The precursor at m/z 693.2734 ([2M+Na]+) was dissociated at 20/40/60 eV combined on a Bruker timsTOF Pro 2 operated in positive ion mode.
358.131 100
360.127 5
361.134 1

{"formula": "C15H21N5O2S", "fragments": "358.131 C15H21N5NaO2S+"}
